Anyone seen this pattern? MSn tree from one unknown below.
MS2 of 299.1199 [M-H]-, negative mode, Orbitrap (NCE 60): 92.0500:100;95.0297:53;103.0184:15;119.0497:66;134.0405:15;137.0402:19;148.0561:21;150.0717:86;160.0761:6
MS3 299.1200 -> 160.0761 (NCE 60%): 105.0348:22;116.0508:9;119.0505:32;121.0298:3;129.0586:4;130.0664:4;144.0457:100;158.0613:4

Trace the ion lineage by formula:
C17H16FN2O2- -(C7H6FNO)-> C10H10NO-
1. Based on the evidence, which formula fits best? C17H17FN2O2
2. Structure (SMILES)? O=C(Nc1ccccc1)N1CCOC(c2ccc(F)cc2)C1
